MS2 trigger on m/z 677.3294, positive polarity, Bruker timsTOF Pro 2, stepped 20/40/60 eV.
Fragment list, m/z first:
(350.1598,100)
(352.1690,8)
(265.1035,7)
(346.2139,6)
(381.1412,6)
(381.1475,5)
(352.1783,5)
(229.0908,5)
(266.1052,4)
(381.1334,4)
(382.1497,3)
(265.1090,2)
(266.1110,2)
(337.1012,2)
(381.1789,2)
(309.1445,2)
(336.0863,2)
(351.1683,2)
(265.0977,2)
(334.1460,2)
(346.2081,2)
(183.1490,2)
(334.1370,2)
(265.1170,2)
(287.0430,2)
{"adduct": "[2M+Na]+", "formula": "C17H21N5O2", "fragments": "350.1598 C17H21N5NaO2+; 266.1052 C14H12N5O+", "groups": "amide; imidazole; pyrimidine", "smiles": "C=CCNC(=O)C1(NC(=O)c2cn3cccnc3n2)CCCCC1"}
